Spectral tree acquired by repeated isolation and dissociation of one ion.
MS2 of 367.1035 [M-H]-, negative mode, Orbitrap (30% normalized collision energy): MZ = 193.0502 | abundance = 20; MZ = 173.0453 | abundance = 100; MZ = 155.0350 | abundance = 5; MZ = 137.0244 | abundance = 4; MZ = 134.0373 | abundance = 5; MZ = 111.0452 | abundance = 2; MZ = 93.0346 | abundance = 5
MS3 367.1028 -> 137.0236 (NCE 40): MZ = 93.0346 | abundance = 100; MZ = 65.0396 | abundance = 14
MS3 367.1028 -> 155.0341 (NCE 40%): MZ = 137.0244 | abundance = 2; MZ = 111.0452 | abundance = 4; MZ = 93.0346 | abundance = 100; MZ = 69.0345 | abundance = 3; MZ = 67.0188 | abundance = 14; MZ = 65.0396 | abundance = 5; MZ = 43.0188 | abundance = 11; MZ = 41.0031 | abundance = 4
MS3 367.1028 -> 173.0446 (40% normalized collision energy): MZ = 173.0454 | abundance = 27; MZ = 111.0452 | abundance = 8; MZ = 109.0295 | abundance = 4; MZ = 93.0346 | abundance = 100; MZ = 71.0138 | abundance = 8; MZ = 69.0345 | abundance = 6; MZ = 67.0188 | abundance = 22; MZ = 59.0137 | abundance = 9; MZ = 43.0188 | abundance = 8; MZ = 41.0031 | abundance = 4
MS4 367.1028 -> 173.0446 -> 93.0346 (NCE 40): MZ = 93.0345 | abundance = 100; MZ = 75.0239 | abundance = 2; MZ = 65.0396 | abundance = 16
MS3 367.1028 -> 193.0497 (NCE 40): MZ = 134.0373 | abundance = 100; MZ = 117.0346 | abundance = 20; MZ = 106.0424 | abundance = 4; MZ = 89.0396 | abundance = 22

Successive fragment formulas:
C17H19O9- -(C10H14O6)-> C7H5O3-
C17H19O9- -(C10H12O5)-> C7H7O4-
C17H19O9- -(C10H10O4)-> C7H9O5- -(CH4O4)-> C6H5O-
C17H19O9- -(C7H10O5)-> C10H9O4-
FORMULA	C17H20O9
CLASS	Organooxygen compounds / Alcohols and polyols
NAME	4-Feruloylquinic acid
SMILES	COc1cc(C=CC(=O)OC2C(O)CC(O)(C(=O)O)CC2O)ccc1O
